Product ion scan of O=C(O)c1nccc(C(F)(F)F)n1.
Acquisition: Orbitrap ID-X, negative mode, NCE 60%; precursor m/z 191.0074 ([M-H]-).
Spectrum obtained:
50.0031 0.44,
68.9952 1.00,
77.0140 0.09
